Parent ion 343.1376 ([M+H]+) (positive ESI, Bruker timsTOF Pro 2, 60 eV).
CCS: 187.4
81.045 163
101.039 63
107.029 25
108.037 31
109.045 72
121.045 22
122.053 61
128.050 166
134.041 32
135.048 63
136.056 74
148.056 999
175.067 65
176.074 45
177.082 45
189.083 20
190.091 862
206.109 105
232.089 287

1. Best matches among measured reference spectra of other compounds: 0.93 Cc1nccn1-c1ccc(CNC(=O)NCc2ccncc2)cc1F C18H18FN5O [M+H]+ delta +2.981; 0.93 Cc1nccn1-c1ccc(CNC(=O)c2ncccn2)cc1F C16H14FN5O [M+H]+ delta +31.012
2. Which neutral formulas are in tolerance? C10H18ClF3N8 (+2.4 ppm), C18H16F2N4O (+3.2 ppm), C18H24F2S2 (+4.6 ppm), C10H20F2N6O3S (+5.1 ppm), C15H26ClF2O2P (-6.9 ppm); 66 CHNOPSFCl formulas within 10 ppm
3. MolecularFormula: C18H16F2N4O
4. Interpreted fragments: 232.089 C12H11FN3O+; 206.109 C11H13FN3+; 190.091 C11H11FN2+; 177.082 C10H10FN2+; 176.074 C10H9FN2+; 136.056 C8H7FN+; 109.045 C7H6F+; 81.045 C4H5N2+
5. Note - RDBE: 12
6. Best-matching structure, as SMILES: Cc1nccn1-c1ccc(CNC(=O)Nc2ccccc2F)cc1F
